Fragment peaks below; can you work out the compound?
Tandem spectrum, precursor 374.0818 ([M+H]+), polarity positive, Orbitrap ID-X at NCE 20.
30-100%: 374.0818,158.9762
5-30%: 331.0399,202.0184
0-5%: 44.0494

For [M+H]+ the neutral molecule weighs 374.0818 - 1.0073 = 373.0745.
Formula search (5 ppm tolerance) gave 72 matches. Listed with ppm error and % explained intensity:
C19H17Cl2N3O -0.9 ppm, 100%
C10H15N9O3S2 +1.6 ppm, 100%
C14H17Cl2F4N3 +2.6 ppm, 100%
Fragment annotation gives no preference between C19H17Cl2N3O and C10H15N9O3S2; C19H17Cl2N3O is the formula (-0.9 ppm, RDBE 12).
My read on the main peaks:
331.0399 C17H13Cl2N2O+, loss of C2H5N
158.9762 C7H5Cl2+, loss of C12H13N3O
44.0494 C2H6N+, loss of C17H12Cl2N2O
Everything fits c1cccc2c1nc(C1CC(=O)N(C)C1)n2Cc1ccc(Cl)c(Cl)c1, a C19H17Cl2N3O molecule.
